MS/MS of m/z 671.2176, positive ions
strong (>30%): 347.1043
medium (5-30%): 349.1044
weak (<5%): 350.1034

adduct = [2M+Na]+
formula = C15H20N2O4S
rdbe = 7
instrument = Bruker timsTOF Pro 2
collision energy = 60 eV
ccs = 261.3
